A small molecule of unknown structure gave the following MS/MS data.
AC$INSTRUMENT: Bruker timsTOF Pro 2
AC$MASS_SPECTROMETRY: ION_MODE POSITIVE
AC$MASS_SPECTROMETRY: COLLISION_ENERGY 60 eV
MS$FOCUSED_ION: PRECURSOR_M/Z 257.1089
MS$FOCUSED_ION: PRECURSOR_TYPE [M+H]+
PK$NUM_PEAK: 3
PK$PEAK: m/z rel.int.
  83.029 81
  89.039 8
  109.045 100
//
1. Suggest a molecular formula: C15H13FN2O
2. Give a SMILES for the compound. c1(=O)c(C#N)c(C)cc(C)n1Cc1cccc(F)c1
3. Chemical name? 1-[(3-fluorophenyl)methyl]-4,6-dimethyl-2-oxo-1,2-dihydropyridine-3-carbonitrile
